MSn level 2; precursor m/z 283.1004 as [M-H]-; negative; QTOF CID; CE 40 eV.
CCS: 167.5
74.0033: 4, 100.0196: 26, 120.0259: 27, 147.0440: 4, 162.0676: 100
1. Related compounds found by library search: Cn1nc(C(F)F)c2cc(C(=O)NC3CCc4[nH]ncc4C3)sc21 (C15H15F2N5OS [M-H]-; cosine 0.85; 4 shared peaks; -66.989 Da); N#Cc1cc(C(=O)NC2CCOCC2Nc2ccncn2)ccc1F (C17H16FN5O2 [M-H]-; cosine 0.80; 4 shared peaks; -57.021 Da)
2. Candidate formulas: C15H13FN4O (+1.2 ppm), C17H17ClN2 (-1.2 ppm), C7H17FN6O3S (+3.5 ppm), C7H20N6O2S2 (-4.4 ppm), C13H18FN2O2P (-4.6 ppm); 31 CHNOPSFCl formulas within 10 ppm
3. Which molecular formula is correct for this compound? C15H13FN4O
4. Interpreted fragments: 162.0676 C8H8N3O-; 147.0440 C7H5N3O-; 120.0259 C7H3FN-; 100.0196 C7H2N-; 74.0033 C5N-
5. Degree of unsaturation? 11
6. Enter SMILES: Cc1c(C2CC2)n[nH]c1NC(=O)c1ccc(F)c(C#N)c1
7. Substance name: 3-cyano-N-(3-cyclopropyl-4-methyl-1H-pyrazol-5-yl)-4-fluorobenzamide
